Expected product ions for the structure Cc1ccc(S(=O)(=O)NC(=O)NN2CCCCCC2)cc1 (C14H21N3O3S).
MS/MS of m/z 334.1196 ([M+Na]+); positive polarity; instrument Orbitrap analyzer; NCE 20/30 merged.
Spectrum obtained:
high [above 30% of base peak] | 334.120; 137.105; 220.004
mid [5-30%] | 194.025; 121.028; 238.015
